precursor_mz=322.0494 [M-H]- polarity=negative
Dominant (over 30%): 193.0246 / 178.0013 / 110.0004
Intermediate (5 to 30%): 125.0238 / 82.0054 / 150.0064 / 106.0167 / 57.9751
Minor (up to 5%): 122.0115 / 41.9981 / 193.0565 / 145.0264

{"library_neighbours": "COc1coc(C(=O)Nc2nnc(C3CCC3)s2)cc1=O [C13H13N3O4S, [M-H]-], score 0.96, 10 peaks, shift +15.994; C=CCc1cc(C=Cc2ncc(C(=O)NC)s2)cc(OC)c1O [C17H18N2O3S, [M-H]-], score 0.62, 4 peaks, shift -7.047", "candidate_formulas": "C8H13F4N3O4S (+1.2 ppm), C11H10ClF4N5 (+1.8 ppm), C14H14NO6P (+2.5 ppm), C13H13N3O5S (-2.8 ppm), C8H16F2NO8P (-4.6 ppm); 40 CHNOPSFCl formulas within 5 ppm", "formula": "C13H13N3O5S", "fragments": "125.0238 C6H5O3-", "diagnostic_ions": "41.9981 = cyanate", "smiles": "COc1coc(C(=O)Nc2nnc(C3CCCO3)s2)cc1=O", "instrument": "Orbitrap ID-X", "collision_energy": "NCE 60"}
